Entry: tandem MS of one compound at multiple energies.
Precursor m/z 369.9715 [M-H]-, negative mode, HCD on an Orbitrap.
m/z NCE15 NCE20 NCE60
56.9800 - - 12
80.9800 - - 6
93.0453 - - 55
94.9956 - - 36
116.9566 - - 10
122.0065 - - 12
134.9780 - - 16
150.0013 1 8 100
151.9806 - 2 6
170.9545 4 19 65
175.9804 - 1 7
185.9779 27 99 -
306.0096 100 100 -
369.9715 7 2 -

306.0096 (C13H9ClN3O2S-) is most intense at low collision energy but is overtaken by 150.0013 (C7H4NOS-) at high collision energy.
{"fragments": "306.0096 C13H9ClN3O2S-; 185.9779 C7H5ClNOS-; 150.0013 C7H4NOS-; 93.0453 C5H5N2-", "formula": "C13H10ClN3O4S2", "class": "Organic acids and derivatives > Carboxylic acids and derivatives > Amino acids, peptides, and analogues", "smiles": "CN1C(C(=O)Nc2ccccn2)=C(O)c2sc(Cl)cc2S1(=O)=O", "name": "Lornoxicam"}
